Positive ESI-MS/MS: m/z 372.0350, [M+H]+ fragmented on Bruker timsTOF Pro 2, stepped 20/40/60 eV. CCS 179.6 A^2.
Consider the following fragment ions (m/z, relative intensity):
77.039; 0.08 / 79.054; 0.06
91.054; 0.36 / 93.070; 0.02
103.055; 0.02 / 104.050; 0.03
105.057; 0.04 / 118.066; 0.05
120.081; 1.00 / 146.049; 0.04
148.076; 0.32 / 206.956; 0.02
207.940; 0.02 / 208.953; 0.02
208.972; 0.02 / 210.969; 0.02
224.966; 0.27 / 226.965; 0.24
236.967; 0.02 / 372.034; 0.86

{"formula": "C17H14BrN3O2", "smiles": "CN(C(=O)Cn1cnc2ccc(Br)cc2c1=O)c1ccccc1"}
